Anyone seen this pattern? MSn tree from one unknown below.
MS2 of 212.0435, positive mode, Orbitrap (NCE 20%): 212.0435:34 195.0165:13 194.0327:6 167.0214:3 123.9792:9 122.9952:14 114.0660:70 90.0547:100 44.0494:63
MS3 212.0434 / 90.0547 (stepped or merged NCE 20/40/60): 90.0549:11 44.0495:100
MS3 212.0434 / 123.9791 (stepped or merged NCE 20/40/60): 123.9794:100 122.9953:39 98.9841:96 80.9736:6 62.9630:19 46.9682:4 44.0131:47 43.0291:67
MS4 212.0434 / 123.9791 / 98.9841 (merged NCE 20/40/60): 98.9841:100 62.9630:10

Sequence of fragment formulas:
C4H11N3O5P+, minus CH3N2O3P gives C3H8NO2+
{"adduct": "[M+H]+", "formula": "C4H10N3O5P", "smiles": "CN(CC(=O)O)C(N)=NP(=O)(O)O", "name": "Phosphocreatine"}
